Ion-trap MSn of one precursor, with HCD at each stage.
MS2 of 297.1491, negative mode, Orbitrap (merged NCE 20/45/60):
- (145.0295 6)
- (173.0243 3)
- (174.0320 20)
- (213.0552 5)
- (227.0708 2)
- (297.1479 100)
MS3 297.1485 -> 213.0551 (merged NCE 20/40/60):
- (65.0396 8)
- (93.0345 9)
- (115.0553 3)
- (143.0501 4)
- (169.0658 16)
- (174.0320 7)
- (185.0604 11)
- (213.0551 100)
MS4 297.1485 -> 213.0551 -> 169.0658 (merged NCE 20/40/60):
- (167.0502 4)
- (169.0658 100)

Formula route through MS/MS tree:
C19H21O3- -(C6H12)-> C13H9O3- -(CO2)-> C12H9O-
- Precursor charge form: [M-H]-
- Molecular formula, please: C19H22O3
- Compound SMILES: CC(C)=CCCC(C)=CCc1c(O)ccc2ccc(=O)oc12
- Molecule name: 8-geranylumbelliferone
- Which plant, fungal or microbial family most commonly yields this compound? Rutaceae
